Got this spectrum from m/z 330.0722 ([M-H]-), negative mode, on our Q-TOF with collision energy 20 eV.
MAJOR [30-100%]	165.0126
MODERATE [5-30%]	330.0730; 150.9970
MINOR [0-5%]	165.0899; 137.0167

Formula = C16H14FN3O2S
Name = N-[2-(4-fluorophenyl)ethyl]-2-{4-oxo-3H,4H-thieno[3,2-d]pyrimidin-3-yl}acetamide
Smiles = O=C(Cn1cnc2ccsc2c1=O)NCCc1ccc(F)cc1
